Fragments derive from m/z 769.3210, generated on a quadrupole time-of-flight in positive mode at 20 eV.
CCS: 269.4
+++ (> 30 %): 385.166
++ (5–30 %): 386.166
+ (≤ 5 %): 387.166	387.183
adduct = [2M+H]+
formula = C18H20F4N4O
rdbe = 9
